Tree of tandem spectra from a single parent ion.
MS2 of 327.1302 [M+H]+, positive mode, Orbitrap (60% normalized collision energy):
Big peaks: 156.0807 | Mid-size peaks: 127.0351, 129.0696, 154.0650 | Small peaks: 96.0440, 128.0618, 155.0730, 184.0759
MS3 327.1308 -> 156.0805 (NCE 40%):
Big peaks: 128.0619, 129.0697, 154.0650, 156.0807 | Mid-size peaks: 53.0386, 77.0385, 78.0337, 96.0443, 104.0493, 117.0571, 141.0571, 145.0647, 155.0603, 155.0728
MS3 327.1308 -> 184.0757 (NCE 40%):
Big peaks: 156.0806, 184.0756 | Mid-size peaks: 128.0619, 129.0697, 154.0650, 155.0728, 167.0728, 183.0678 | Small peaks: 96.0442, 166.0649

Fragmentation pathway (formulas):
C19H17F2N2O+ -(C8H7F2NO)-> C11H10N+
C19H17F2N2O+ -(C7H7F2N)-> C12H10NO+
Which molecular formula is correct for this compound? C19H16F2N2O
What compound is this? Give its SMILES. O=C(Cc1cccn1-c1ccccc1)NCc1cc(F)ccc1F
Name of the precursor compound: N-[(2,5-DIFLUOROPHENYL)METHYL]-2-(1-PHENYL-1H-PYRROL-2-YL)ACETAMIDE
